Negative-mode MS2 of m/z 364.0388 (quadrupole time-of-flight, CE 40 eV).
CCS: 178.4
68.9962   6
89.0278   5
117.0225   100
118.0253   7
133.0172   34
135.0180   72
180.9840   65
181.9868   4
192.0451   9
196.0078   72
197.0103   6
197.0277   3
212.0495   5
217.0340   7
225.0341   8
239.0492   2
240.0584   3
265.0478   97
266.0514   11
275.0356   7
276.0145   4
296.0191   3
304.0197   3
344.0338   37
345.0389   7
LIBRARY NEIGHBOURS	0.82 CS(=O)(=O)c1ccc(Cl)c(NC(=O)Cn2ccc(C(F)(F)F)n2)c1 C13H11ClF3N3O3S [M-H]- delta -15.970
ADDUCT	[M-H]-
NEUTRAL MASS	365.0457
FORMULA	C13H11F4N3O3S
PRECURSOR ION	C13H10F4N3O3S-
FRAGMENTS	196.0078 C8H6NO3S-, 135.0180 C4H2F3N2-, 117.0225 C7H3NO-
SMILES	C(=O)(Cn1ccc(C(F)(F)F)n1)Nc1cc(S(C)(=O)=O)ccc1F
NAME	N-(2-fluoro-5-methanesulfonylphenyl)-2-[3-(trifluoromethyl)-1H-pyrazol-1-yl]acetamide
